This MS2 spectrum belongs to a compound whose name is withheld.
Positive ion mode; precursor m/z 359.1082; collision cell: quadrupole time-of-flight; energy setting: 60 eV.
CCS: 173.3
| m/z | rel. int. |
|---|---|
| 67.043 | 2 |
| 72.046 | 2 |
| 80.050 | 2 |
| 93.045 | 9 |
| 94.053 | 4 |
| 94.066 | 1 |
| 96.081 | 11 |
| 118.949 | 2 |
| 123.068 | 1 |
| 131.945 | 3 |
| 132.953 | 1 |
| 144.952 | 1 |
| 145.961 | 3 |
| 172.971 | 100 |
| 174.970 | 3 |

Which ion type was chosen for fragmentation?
[M+H]+
Exact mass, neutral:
358.1004
Write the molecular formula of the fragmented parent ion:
C14H24BrN4O2+
What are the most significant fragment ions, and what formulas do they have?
172.971 C5H6BrN2+, 96.081 C6H10N+, 94.053 C5H6N2+, 93.045 C5H5N2+
The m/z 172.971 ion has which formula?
C5H6BrN2+
Which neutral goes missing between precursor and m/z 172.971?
C9H18N2O2
Formula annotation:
C14H23BrN4O2
What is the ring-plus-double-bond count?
5
Functional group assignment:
amide, alcohol, tertiary amine, piperidine, pyrazole, aryl bromide
Resolved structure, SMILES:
C(c1nn(C)cc1Br)N1CCCC(O)(CC(=O)N(C)C)C1
Which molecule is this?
2-{1-[(4-bromo-1-methyl-1H-pyrazol-3-yl)methyl]-3-hydroxypiperidin-3-yl}-N,N-dimethylacetamide
